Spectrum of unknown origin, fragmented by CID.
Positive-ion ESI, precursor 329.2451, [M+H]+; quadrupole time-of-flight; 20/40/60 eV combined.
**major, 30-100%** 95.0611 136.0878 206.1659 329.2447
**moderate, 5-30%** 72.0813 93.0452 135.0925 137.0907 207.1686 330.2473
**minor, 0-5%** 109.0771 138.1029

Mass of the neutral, [M+H]+ basis: 329.2451 - 1.0073 = 328.2378 Da
11 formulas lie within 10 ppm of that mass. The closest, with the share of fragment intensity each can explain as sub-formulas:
C18H28N6 +0.8 ppm, 87%
C15H29FN6O -2.6 ppm, 87%
C17H32N2O4 +4.9 ppm, 80%
C22H32O2 -7.3 ppm, 64%
C15H32N6S -9.4 ppm, 87%
Equal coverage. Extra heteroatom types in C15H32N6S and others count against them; C18H28N6 stands (+0.8 ppm, RDBE 8).
Sub-formulas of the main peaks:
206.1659 C12H20N3+, loss of C6H9N3
138.1029 C7H12N3+, loss of C11H17N3
136.0878 C7H10N3+, loss of C11H19N3
135.0925 C8H11N2+, loss of C10H18N4
95.0611 C5H7N2+, loss of C13H22N4
93.0452 C5H5N2+, loss of C13H24N4
72.0813 C4H10N+, loss of C14H19N5
Assign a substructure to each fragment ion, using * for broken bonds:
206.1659 *CC1CCCN(CC)C1c1cnn(C)c1
138.1029 *CN(C)c1cc(C)ncn1
136.0878 *CN(C)c1cc(C)ncn1
95.0611 *c1cc(C)ncn1
Confirmed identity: N-{[(2R,3S)-1-ethyl-2-(1-methyl-1H-pyrazol-4-yl)piperidin-3-yl]methyl}-N,6-dimethylpyrimidin-4-amine, C18H28N6, CCN1CCCC(CN(C)c2cc(C)ncn2)C1c1cnn(C)c1
